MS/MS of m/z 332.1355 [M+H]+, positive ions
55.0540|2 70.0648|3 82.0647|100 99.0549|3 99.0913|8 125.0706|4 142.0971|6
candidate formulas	C15H17N5O4 (+0.5 ppm), C10H20F3N5O2S (-2.3 ppm), C16H13N9 (-3.5 ppm); 26 CHNOPSFCl formulas within 5 ppm
formula	C15H17N5O4
fragments	142.0971 C6H12N3O+; 125.0706 C6H9N2O+; 99.0913 C5H11N2+; 82.0647 C5H8N+; 70.0648 C4H8N+
smiles	NC(=O)NC1CCN(Cc2nc(-c3ccc4c(c3)OCO4)no2)C1
instrument	Orbitrap ID-X
collision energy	NCE 60
